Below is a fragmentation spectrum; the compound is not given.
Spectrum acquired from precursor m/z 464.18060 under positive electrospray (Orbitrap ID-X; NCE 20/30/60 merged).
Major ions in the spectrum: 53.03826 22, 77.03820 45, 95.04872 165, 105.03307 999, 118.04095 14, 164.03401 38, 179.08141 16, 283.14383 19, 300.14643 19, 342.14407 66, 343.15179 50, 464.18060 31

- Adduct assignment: [M+H]+
- Molecular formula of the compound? C25H25N3O6
- Structure, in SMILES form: CCOc1cc(NC(=O)c2ccc(C)c([N+](=O)[O-])c2)c(OCC)cc1NC(=O)c1ccccc1
